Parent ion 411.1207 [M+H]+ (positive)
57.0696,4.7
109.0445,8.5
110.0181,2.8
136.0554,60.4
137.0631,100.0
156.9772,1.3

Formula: C19H23FN2O3S2
Groups: amide, aniline nitrogen, sulfonamide, benzene ring, thiophene, aryl fluoride
Smiles: CC(C)(C)C(=O)NCCc1ccc(S(=O)(=O)N2CCc3cc(F)ccc32)s1
Instrument: Orbitrap ID-X
Collision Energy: NCE 60
